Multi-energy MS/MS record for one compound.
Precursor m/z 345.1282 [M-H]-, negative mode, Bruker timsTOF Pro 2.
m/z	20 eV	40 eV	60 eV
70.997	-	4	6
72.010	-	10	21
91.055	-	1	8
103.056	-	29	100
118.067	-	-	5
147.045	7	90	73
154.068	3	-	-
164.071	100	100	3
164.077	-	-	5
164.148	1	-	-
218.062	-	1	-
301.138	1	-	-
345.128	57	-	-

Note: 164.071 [C9H10NO2-] is the top peak at low CE, replaced by 103.056 [C8H7-] once the energy is high.
Which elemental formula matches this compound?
C18H22N2O3S
Predicted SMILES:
CC(C)(C)c1nc(CC(=O)NC(Cc2ccccc2)C(=O)O)cs1
